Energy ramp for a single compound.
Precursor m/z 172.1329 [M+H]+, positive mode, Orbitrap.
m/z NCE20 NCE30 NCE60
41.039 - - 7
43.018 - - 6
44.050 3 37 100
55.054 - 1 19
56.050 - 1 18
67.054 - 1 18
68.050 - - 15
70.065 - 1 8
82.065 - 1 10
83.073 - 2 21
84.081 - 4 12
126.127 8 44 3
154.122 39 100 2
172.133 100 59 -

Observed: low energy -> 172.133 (C9H18NO2+) base peak; high energy -> 44.050 (C2H6N+) base peak.
Major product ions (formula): 154.122 C9H16NO+; 126.127 C8H16N+; 84.081 C5H10N+; 83.073 C5H9N+; 82.065 C5H8N+; 68.050 C4H6N+; 67.054 C5H7+; 56.050 C3H6N+
Which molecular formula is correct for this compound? C9H17NO2
Structure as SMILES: CC(C)(C(=O)O)C1CCCNC1
Substance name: 2-methyl-2-(piperidin-3-yl)propanoic acid
